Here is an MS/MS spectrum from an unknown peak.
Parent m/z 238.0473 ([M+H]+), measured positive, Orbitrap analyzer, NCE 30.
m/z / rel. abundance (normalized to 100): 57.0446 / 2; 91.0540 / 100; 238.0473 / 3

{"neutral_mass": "237.0394", "precursor_ion": "C10H12N3S2+", "formula": "C10H11N3S2", "groups": "thioether, benzene ring", "smiles": "S(Cc1ccccc1)c1nnc(NC)s1"}
